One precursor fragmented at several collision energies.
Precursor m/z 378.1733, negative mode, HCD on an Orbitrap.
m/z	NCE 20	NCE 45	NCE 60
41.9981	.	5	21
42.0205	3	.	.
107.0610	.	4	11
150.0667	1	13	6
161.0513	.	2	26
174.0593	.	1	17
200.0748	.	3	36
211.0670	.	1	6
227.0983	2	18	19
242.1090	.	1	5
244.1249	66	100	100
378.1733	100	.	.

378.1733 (C21H21FN5O-) is most intense at low collision energy but is overtaken by 244.1249 (C14H15FN3-) at high collision energy.
1. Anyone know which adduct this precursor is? [M-H]-
2. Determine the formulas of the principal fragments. 244.1249 C14H15FN3-, 227.0983 C14H12FN2-, 200.0748 C12H9FN2-, 174.0593 C10H7FN2-, 161.0513 C9H6FN2-, 150.0667 C7H8N3O-, 107.0610 C6H7N2-, 41.9981 CNO-
3. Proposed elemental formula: C21H22FN5O
4. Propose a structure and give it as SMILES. O=C(CCc1cncnc1)N1CCCCC1c1ncc(-c2cccc(F)c2)[nH]1
